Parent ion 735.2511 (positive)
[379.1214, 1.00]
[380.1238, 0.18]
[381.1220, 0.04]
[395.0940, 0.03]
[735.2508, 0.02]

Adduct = [2M+Na]+
Neutral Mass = 356.1307
Formula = C18H20N4O2S
Precursor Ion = C36H40N8NaO4S2+
Instrument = Bruker timsTOF Pro 2
Collision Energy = 20 eV
Ccs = 263.4
